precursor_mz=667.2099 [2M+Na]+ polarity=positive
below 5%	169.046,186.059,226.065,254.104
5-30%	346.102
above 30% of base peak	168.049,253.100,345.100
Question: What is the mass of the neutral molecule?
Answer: 322.1100
Question: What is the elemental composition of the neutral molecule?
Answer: C14H18N4O3S
Question: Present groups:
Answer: amide; morpholine; thiazole
Question: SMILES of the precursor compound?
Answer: CC(C)(C)c1nc(C(=O)N2CCOCC2c2ncon2)cs1
Question: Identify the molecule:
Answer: 4-(2-tert-butyl-1,3-thiazole-4-carbonyl)-3-(1,2,4-oxadiazol-3-yl)morpholine
Question: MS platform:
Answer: Bruker timsTOF Pro 2
Question: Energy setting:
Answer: 60 eV
Question: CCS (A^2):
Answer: 249.6
